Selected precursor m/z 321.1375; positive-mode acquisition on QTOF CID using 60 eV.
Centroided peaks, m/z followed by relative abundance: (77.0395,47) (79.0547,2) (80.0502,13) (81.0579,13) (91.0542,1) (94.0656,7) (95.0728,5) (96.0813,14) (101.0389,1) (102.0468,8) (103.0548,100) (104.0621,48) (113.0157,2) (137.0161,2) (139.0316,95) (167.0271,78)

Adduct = [M+H]+
Neutral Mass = 320.1292
Precursor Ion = C17H22ClN2O2+
Fragments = 167.0271 C9H8ClO+; 139.0316 C8H8Cl+; 104.0621 C8H8+; 103.0548 C8H7+; 77.0395 C6H5+
Diagnostic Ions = 77.0395 = phenyl
Formula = C17H21ClN2O2
Rdbe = 8
Groups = amide; benzene ring; aryl chloride
Smiles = C(=O)(NC(C)Cc1c(C)noc1C)c1cc(C)c(C)cc1Cl
